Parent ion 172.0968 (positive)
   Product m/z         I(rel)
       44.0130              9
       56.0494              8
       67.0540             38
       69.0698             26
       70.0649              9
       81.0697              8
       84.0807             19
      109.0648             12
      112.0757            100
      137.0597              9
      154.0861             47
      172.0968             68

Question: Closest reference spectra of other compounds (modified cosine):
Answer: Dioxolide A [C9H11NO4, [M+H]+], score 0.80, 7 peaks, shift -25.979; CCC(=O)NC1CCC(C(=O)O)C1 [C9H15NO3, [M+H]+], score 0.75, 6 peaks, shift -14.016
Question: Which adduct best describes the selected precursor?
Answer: [M+H]+
Question: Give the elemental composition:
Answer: C8H13NO3
Question: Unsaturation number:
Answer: 3
Question: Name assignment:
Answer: 2-(7-oxoazepan-2-yl)acetic acid
Question: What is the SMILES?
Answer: O=C(O)CC1CCCCC(=O)N1
Question: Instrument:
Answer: Orbitrap ID-X, MSn scans merged into one pseudo-MS2
Question: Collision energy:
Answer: merged NCE 20/30/40/60
